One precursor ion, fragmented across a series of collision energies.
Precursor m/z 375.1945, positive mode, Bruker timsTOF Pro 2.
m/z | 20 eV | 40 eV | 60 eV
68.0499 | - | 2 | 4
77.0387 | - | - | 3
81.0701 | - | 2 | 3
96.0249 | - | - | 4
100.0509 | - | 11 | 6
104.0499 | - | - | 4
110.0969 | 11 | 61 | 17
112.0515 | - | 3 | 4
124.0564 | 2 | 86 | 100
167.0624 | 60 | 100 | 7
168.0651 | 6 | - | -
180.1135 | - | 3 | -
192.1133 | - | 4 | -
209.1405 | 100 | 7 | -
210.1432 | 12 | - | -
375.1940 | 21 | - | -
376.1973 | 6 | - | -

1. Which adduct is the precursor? [M+H]+
2. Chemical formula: C18H23FN6O2
3. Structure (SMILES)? c1(CCNC(=O)N2CCC(C3CC3)C2c2n[nH]c(=O)n2C)ncccc1F
